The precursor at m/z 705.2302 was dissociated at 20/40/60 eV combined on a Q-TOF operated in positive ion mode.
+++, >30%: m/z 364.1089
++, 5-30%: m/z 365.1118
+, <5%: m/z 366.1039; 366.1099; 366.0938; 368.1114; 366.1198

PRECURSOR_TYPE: [2M+Na]+. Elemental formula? C18H19N3O2S.
